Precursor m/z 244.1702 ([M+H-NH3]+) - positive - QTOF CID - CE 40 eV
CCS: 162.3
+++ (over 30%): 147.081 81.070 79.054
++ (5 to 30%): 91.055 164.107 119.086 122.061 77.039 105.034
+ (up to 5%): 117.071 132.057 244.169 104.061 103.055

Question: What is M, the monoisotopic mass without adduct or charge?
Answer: 260.1889
Question: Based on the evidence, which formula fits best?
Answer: C16H24N2O
Question: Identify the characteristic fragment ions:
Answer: 105.034 = benzoyl, 91.055 = benzyl/tropylium, 77.039 = phenyl
Question: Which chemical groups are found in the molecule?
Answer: amide, primary amine, benzene ring
Question: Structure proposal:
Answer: CC(C)c1ccc(C(=O)NC2CCC(N)CC2)cc1
